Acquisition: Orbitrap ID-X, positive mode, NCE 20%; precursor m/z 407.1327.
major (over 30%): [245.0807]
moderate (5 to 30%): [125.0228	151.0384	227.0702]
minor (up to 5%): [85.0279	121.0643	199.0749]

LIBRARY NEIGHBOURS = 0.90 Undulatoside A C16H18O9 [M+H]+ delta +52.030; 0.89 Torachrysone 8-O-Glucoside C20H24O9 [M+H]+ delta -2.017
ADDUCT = [M+H]+
NEUTRAL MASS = 406.1264
CANDIDATE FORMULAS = C12H23ClF3N6O2P (-1.6 ppm), C18H24F2O6S (-1.8 ppm), C20H22O9 (-2.4 ppm); 91 CHNOPSFCl formulas within 5 ppm
FORMULA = C20H22O9
FRAGMENTS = 245.0807 C14H13O4+; 227.0702 C14H11O3+; 125.0228 C6H5O3+
RDBE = 10
CLASS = Stilbene glycosides
SMILES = OCC1OC(Oc2c(O)cc(O)cc2C=Cc2ccc(O)cc2)C(O)C(O)C1O
